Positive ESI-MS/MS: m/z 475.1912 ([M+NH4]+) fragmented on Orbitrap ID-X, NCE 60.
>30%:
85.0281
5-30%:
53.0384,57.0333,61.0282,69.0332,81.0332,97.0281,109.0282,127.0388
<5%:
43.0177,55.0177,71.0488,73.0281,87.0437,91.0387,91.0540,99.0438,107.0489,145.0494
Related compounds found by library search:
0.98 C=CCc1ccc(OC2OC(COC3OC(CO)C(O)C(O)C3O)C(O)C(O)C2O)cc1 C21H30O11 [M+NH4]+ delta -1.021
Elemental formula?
C20H27NO11
Precursor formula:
C20H31N2O11+
Which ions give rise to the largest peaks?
127.0388 C6H7O3+, 109.0282 C6H5O2+, 97.0281 C5H5O2+, 85.0281 C4H5O2+, 81.0332 C5H5O+, 69.0332 C4H5O+, 61.0282 C2H5O2+, 57.0333 C3H5O+
Compound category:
Organic oxygen compounds > Organooxygen compounds > Carbohydrates and carbohydrate conjugates
To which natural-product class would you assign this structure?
Amino acids and Peptides > Amino acid glycosides
Library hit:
amygdalin
Best-matching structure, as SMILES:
O(C(C#N)c1ccccc1)C1OC(COC2OC(CO)C(O)C(O)C2O)C(O)C(O)C1O
